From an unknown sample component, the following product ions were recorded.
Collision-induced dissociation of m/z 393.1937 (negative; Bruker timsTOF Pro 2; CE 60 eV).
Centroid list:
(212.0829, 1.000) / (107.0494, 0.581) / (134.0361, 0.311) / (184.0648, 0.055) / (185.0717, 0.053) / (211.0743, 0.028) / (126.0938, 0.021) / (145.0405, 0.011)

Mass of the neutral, [M-H]- basis: 393.1937 + 1.0073 = 394.2010 Da
formula_candidates=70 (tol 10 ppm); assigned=C22H26N4O3; error=+1.2 ppm; rdbe=12
Assigned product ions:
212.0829 C12H10N3O-, loss of C10H15NO2
134.0361 C6H4N3O-, loss of C16H21NO2
107.0494 C7H7O-, loss of C15H18N4O2
The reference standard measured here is N-{5-[3-(cyclohexylformamido)propanamido]pyridin-2-yl}benzamide, C22H26N4O3, O=C(CCNC(=O)C1CCCCC1)Nc1ccc(NC(=O)c2ccccc2)nc1.
